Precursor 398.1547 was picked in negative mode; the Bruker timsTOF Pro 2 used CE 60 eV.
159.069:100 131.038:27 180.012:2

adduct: [M-H]-
neutral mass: 399.1617
formula: C21H25N3O3S
precursor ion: C21H24N3O3S-
fragments: 159.069 C10H9NO-; 131.038 C8H5NO-
groups: lactam, aniline nitrogen, sulfonamide, benzene ring, piperazine
smiles: Cc1cccc(N2CCN(S(=O)(=O)c3ccc4c(c3)CCCC(=O)N4)CC2)c1
